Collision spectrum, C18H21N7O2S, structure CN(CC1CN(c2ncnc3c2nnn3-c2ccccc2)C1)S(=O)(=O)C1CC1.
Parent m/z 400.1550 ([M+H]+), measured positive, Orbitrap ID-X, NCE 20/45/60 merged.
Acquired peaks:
LARGE, > 30 %: 209.0828	223.0986	400.1546
MEDIUM, 5–30 %: 148.0429	168.0557	197.0826	208.0875	224.1061	372.1483
SMALL, ≤ 5 %: 147.0665	196.0870	225.0890
